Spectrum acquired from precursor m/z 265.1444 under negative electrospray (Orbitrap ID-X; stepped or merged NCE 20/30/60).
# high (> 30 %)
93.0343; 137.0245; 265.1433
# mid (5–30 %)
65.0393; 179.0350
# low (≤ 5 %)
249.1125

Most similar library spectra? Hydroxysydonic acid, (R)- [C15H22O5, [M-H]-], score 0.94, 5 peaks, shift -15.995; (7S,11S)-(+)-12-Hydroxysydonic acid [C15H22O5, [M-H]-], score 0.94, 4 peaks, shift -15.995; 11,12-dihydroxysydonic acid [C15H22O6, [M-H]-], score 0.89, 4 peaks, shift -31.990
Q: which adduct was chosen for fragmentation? [M-H]-
Formulas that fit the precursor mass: C13H24F2OS (+0.3 ppm), C15H22O4 (-0.5 ppm), C8H22N6O2S (-3.1 ppm), C9H23N4O3P (+3.4 ppm), C16H23FS (+4.6 ppm); 7 CHNOPSFCl formulas within 5 ppm
What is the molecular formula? C15H22O4
Which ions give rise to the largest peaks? 179.0350 C9H7O4-, 137.0245 C7H5O3-, 93.0343 C6H5O-
Natural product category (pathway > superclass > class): Terpenoids > Sesquiterpenoids
What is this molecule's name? S-Sydonic acid
Can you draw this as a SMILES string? CC(C)CCCC(C)(O)c1ccc(C(=O)O)cc1O
